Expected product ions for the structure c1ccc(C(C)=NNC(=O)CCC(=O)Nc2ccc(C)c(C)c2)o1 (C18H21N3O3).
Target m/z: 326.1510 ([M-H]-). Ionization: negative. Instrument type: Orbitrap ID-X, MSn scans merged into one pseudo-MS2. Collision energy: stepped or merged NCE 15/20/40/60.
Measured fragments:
41.0031[4%]
41.9984[5%]
53.0031[2%]
55.0188[4%]
95.0612[4%]
120.0819[39%]
123.0559[15%]
146.0611[5%]
172.0768[4%]
174.0923[100%]
202.0870[90%]
326.1503[3%]
